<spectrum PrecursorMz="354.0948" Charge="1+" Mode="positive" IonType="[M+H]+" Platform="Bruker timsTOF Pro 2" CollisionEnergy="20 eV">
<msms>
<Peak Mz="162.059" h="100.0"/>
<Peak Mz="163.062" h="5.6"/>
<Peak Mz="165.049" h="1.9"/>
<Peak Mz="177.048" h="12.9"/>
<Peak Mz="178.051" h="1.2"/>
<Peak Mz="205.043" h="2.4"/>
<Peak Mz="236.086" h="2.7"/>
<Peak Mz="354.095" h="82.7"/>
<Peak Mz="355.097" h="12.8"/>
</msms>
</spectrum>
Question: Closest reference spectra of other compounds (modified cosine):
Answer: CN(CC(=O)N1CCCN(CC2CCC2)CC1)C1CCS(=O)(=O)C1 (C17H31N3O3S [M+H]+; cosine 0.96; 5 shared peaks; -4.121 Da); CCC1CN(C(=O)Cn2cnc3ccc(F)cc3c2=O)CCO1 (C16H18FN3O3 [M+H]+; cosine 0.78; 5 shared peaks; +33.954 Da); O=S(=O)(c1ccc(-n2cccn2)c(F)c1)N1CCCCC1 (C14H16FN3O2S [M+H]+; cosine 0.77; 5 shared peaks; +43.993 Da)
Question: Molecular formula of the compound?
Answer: C15H19N3O3S2
Question: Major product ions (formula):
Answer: 177.048 C9H9N2S+, 162.059 C6H12NO2S+
Question: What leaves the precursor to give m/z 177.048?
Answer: C6H11NO3S
Question: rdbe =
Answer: 8
Question: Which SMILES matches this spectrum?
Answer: Cc1ccc2nc(NC(=O)CN(C)C3CCS(=O)(=O)C3)sc2c1
